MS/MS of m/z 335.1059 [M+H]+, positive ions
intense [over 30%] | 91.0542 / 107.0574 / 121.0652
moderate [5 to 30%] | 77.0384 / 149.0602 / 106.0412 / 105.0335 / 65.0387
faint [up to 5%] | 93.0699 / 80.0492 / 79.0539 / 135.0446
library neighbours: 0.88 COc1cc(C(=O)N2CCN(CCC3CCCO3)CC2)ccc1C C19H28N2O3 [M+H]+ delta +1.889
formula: C16H18N2O4S
fragments: 149.0602 C9H9O2+, 121.0652 C8H9O+, 106.0412 C7H6O+, 105.0335 C7H5O+, 93.0699 C7H9+, 91.0542 C7H7+, 77.0384 C6H5+
diagnostic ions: 105.0335 = benzoyl, 77.0384 = phenyl
smiles: COc1cc(C(=O)Nc2ccc(NS(C)(=O)=O)cc2)ccc1C
name: N-(4-methanesulfonamidophenyl)-3-methoxy-4-methylbenzamide
instrument: Bruker timsTOF Pro 2
collision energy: 60 eV
ccs: 188.0
